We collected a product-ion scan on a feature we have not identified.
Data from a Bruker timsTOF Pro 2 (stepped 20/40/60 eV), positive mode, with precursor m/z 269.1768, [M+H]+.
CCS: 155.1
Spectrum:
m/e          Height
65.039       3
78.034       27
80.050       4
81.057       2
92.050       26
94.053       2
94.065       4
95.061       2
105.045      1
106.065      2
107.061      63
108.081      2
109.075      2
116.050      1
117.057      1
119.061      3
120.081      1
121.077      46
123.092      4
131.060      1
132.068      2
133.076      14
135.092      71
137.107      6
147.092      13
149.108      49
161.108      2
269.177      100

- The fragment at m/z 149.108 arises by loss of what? C7H8N2
- Formula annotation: C16H20N4
- Determine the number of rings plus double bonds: 9
- Functional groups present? aniline nitrogen, pyridine
- Compound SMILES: Cc1cccc(N2CCCN(c3ccccn3)CC2)n1
